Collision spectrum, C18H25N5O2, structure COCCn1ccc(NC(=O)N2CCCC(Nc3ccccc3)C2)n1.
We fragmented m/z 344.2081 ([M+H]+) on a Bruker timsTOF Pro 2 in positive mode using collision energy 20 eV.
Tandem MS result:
Low (≤ 5 %) at m/z 344.2082 [C18H26N5O2+] 136.0512 [C6H6N3O+].
Mid (5–30 %) at m/z 84.0813 [C5H10N+].
High (> 30 %) at m/z 168.0771 [C7H10N3O2+] 177.1389 [C11H17N2+].
Ion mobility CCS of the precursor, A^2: 179.3
